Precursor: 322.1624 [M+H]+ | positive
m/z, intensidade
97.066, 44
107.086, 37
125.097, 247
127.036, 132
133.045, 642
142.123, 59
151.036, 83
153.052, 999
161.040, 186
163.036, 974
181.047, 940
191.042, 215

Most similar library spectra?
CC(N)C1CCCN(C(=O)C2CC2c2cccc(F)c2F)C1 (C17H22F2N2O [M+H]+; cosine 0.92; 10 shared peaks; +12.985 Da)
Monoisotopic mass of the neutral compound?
321.1540
Molecular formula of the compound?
C18H21F2NO2
What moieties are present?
amide, benzene ring, aryl fluoride
Compound:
2-(2,3-difluorophenyl)-N-{7,7-dimethyl-2-oxabicyclo[3.2.0]heptan-6-yl}cyclopropane-1-carboxamide
Candidate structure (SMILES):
CC1(C)C(NC(=O)C2CC2c2cccc(F)c2F)C2CCOC21
Which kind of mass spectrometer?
Bruker timsTOF Pro 2
CE:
40 eV
Collision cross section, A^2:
173.1
